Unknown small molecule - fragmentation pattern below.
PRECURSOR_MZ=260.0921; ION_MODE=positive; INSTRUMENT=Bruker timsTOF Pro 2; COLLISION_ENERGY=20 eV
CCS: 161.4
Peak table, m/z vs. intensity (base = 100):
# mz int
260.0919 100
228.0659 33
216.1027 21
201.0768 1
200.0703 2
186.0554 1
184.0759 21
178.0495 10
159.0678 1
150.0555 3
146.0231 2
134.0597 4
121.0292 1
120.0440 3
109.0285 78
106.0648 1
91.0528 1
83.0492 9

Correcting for [M+H]+, the parent compound comes out at 260.0921 - 1.0073 = 259.0848 Da.
22 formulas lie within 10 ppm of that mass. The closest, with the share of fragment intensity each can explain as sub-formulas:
C14H13NO4 +1.4 ppm, 99%
C11H14FNO5 -3.0 ppm, 91%
C9H14ClN5O2 +4.7 ppm, 99%
C8H14N5O3P +5.4 ppm, 99%
Equal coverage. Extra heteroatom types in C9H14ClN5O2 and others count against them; C14H13NO4 stands (+1.4 ppm, RDBE 9).
Given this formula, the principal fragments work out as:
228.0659 C13H10NO3+, loss of methanol (CH4O)
216.1027 C13H14NO2+, loss of carbon dioxide (CO2)
184.0759 C12H10NO+, loss of C2H4O3
178.0495 C9H8NO3+, loss of C5H6O
150.0555 C8H8NO2+, loss of C6H6O2
134.0597 C8H8NO+, loss of C6H6O3
120.0440 C7H6NO+, loss of C7H8O3
109.0285 C6H5O2+, loss of C8H9NO2
83.0492 C5H7O+, loss of C9H7NO3
The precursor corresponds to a C14H13NO4 species with structure COC(=O)c1ccc(NC(=O)c2ccc(C)o2)cc1.
